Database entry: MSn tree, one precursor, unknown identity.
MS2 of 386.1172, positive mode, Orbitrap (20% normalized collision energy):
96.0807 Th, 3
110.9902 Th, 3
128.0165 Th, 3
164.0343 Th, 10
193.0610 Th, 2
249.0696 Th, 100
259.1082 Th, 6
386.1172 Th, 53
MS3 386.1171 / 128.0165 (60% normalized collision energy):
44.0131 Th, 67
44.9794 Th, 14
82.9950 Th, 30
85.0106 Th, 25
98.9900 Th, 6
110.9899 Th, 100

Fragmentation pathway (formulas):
C19H20N3O4S+, minus C14H14N2O3 gives C5H6NOS+
Question: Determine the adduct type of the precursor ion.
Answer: [M+H]+
Question: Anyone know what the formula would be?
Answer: C19H19N3O4S
Question: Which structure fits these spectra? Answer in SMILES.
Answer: O=C(NC1CC2CC1N(C(=O)Nc1ccc3c(c1)OCO3)C2)c1cccs1
